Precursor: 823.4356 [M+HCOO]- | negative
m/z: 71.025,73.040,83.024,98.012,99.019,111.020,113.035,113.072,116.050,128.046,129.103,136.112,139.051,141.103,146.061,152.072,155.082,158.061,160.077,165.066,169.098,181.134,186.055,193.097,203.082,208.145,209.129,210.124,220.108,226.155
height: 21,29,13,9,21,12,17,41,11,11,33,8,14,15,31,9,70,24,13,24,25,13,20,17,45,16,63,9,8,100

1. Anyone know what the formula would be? C40H58N8O8
2. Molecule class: Organic acids and derivatives > Carboxylic acids and derivatives > Amino acids, peptides, and analogues
3. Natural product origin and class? Amino acids and Peptides > Oligopeptides > Cyclic peptides
4. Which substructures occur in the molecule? lactam, benzene ring, pyrrolidine
5. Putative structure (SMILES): CCC(C)C1NC(=O)C2CCCN2C(=O)C2CCCN2C(=O)C2CCCN2C(=O)C(CC(C)C)NC(=O)CNC(=O)CNC(=O)C(Cc2ccccc2)NC1=O
6. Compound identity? Heterophyllin B
7. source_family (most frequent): Caryophyllaceae
8. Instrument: Orbitrap ID-X
9. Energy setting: 60% (normalized)
